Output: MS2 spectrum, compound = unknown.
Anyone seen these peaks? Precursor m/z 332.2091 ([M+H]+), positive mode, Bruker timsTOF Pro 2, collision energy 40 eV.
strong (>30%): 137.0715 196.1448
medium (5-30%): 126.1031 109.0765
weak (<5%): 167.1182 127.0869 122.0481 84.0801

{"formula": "C17H25N5O2", "smiles": "c1(C(C)C)nc(C(=O)N2CCCC(c3noc(C(C)C)n3)C2)c[nH]1", "name": "3-[5-(propan-2-yl)-1,2,4-oxadiazol-3-yl]-1-[2-(propan-2-yl)-1H-imidazole-4-carbonyl]piperidine"}
